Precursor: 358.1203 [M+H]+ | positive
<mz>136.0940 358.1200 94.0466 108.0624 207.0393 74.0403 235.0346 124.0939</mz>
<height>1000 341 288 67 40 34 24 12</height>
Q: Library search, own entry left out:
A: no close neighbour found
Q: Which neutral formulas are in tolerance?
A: C8H20ClF4N7S (+1.3 ppm), C16H18F3N3OS (+2.1 ppm), C14H25Cl2NO5 (+5.7 ppm), C11H19N9OS2 (-6.6 ppm); 88 CHNOPSFCl formulas within 10 ppm
Q: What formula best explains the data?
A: C16H18F3N3OS
Q: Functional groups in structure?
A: amide; tertiary amine; benzene ring; thiazole; aryl fluoride
Q: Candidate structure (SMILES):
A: CCCN(CC(=O)Nc1nc(-c2ccc(F)cc2)cs1)CC(F)F
Q: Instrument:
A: Bruker timsTOF Pro 2
Q: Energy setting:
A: stepped 20/40/60 eV
Q: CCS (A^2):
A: 181.3
